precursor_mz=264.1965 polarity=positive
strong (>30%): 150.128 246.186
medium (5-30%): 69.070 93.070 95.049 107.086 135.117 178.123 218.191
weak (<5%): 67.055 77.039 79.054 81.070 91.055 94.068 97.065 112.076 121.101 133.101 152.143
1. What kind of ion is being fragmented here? [M+H]+
2. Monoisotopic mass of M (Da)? 263.1885
3. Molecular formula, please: C16H25NO2
4. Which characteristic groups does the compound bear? amide; alcohol
5. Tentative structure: C1CCCC1(O)C(=O)N1CC2CC3CC(C2)CC1C3
6. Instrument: Bruker timsTOF Pro 2
7. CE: 40 eV
8. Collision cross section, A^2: 160.8
